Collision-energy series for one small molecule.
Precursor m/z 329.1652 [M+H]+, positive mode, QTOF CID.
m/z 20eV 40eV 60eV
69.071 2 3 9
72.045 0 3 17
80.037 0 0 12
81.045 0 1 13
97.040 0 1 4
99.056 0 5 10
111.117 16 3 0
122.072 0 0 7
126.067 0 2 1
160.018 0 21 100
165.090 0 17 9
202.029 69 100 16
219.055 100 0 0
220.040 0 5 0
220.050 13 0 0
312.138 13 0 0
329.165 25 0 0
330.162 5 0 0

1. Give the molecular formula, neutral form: C14H24N4O3S
2. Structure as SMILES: C(=O)(Cn1cc(S(N)(=O)=O)cn1)N(C)C(C)C1CCCCC1
